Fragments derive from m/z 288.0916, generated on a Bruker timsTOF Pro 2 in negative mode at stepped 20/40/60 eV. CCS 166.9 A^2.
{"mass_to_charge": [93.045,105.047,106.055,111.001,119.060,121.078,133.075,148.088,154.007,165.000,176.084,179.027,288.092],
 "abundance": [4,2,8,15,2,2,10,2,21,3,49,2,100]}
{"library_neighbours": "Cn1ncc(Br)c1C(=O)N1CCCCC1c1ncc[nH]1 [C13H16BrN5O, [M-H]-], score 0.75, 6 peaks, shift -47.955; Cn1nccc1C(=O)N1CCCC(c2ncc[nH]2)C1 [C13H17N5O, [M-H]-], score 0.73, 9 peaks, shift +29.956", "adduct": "[M-H]-", "formula": "C15H16ClN3O", "fragments": "176.084 C9H10N3O-, 154.007 C7H5ClNO-, 133.075 C8H9N2-, 111.001 C6H4Cl-, 93.045 C5H5N2-", "smiles": "O=C(c1ccc(Cl)cc1)N1CCCCC1c1cn[nH]c1"}
